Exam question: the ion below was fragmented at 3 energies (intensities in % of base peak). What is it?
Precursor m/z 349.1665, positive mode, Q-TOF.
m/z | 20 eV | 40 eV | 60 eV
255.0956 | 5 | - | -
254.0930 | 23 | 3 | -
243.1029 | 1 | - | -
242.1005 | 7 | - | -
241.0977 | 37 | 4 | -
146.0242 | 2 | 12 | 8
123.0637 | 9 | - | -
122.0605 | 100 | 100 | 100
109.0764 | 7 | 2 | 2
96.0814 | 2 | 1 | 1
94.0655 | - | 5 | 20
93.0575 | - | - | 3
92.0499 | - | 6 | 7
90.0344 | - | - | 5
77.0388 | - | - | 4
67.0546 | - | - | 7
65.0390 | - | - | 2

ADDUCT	[M+H]+
FRAGMENTS	254.0930 C14H12N3O2+, 241.0977 C14H13N2O2+, 146.0242 C8H4NO2+, 122.0605 C7H8NO+, 94.0655 C6H8N+
FORMULA	C20H20N4O2
SMILES	Cc1ccc(C(=O)Nc2ccccc2C(=O)NCc2cccnc2)n1C
